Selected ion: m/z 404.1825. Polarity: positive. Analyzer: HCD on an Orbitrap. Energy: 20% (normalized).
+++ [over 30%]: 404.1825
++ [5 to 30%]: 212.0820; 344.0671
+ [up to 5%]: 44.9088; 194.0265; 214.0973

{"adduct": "[M+H]+", "candidate_formulas": "C21H21N7O2 (-1.1 ppm), C19H34NO2PS2 (-4.1 ppm), C15H31FNO8P (-4.7 ppm); 55 CHNOPSFCl formulas within 5 ppm", "formula": "C21H21N7O2", "precursor_ion": "C21H22N7O2+", "fragments": "214.0973 C12H12N3O+; 212.0820 C12H10N3O+", "smiles": "Cc1nnc(-c2ccc3ccn(CC(=O)N4CCN(c5ncccn5)CC4)c3c2)o1", "name": "2-[6-(5-METHYL-1,3,4-OXADIAZOL-2-YL)-1H-INDOL-1-YL]-1-[4-(PYRIMIDIN-2-YL)PIPERAZIN-1-YL]ETHAN-1-ONE"}
